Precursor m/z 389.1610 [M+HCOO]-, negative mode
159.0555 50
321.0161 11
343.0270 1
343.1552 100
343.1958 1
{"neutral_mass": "344.1637", "formula": "C21H20N4O", "smiles": "c1(C(=O)NCCc2ccc(-c3ccnn3C)cc2)cc2ccccc2[nH]1", "instrument": "Orbitrap ID-X", "collision_energy": "NCE 20"}
